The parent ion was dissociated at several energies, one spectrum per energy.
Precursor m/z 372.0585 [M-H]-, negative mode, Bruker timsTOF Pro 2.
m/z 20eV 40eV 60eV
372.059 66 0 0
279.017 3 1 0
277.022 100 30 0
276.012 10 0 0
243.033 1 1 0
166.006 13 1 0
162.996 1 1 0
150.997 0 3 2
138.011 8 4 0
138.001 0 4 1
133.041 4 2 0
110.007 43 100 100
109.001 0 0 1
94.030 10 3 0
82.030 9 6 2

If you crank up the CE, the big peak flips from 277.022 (C13H10ClN2OS-) to 110.007 (C5H4NS-).
Which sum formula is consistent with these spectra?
C18H16ClN3O2S
Known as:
N-[(3-chlorophenyl)methyl]-2-{[(5-methyl-1,2-oxazol-3-yl)methyl]sulfanyl}pyridine-3-carboxamide
Proposed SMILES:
Cc1cc(CSc2ncccc2C(=O)NCc2cccc(Cl)c2)no1
